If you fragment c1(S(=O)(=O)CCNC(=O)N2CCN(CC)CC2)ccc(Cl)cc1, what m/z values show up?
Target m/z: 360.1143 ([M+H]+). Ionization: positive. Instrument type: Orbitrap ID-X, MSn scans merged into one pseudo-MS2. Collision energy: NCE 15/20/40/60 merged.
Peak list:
strong (>30%): 115.1229
medium (5-30%): 44.0495 72.0806 113.1071
weak (<5%): 85.0759 87.0915
